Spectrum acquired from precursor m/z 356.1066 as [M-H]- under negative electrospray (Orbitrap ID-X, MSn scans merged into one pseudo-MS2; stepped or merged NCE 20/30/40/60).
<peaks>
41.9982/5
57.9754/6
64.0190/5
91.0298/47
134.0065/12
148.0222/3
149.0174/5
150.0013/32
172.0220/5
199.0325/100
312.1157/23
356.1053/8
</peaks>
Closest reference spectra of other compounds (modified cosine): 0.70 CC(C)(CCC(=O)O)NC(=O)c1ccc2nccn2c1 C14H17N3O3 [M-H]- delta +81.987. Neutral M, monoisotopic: 357.1147. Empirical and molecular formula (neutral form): C18H19N3O3S. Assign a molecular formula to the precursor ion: C18H18N3O3S-. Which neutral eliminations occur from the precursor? CO2 (carbon dioxide) to 312.1157. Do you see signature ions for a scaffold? 41.9982 = cyanate. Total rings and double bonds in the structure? 11. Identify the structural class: Organic acids and derivatives > Carboxylic acids and derivatives > Amino acids, peptides, and analogues. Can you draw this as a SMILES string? CCC(C)C(NC(=O)c1ccc2nc(-n3cccc3)sc2c1)C(=O)O.
